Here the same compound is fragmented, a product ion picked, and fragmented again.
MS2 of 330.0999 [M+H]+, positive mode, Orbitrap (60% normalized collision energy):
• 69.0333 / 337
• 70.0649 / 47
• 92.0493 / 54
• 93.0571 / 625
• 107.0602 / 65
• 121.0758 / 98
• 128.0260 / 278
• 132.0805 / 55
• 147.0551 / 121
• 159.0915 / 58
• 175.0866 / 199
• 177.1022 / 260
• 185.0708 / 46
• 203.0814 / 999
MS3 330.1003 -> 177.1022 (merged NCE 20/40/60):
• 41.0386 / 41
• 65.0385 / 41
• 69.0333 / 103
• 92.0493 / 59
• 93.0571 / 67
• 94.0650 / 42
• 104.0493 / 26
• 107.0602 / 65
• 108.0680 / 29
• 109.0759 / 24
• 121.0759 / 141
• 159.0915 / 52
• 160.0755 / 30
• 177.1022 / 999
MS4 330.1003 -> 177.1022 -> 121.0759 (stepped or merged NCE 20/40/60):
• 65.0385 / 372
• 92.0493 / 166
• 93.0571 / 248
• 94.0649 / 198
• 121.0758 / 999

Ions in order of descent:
C17H17ClN3O2+ -(C7H4ClNO)-> C10H13N2O+ -(C3H4O)-> C7H9N2+
Formula	C17H16ClN3O2
Smiles	O=C(Nc1ccc(Cl)cc1)Nc1ccc(N2CCCC2=O)cc1
